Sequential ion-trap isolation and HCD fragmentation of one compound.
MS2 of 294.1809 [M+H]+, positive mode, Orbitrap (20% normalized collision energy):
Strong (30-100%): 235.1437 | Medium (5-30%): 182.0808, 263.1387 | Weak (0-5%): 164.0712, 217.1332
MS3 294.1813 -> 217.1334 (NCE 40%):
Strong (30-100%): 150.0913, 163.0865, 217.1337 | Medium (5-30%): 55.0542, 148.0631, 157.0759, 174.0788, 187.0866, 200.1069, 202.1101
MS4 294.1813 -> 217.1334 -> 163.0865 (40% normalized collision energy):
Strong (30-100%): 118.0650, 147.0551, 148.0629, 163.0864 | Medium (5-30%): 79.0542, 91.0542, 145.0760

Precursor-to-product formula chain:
C15H24N3O3+ -(C2H7NO2)-> C13H17N2O+ -(C4H6)-> C9H11N2O+
Formula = C15H23N3O3
Name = (2S)-N,3-dimethyl-2-{[2-oxo-6-(propan-2-yl)-1,2-dihydropyridin-3-yl]formamido}butanamide
Smiles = CNC(=O)C(NC(=O)c1ccc(C(C)C)[nH]c1=O)C(C)C
